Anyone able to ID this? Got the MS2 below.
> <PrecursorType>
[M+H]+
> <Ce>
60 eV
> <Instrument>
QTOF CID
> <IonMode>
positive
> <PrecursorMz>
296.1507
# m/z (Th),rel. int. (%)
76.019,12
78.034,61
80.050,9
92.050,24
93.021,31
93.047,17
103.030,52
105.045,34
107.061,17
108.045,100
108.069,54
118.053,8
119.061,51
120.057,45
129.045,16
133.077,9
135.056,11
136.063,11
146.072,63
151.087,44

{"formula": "C16H17N5O", "smiles": "COc1ccnc(N2CCN(c3ncccc3C#N)CC2)c1"}
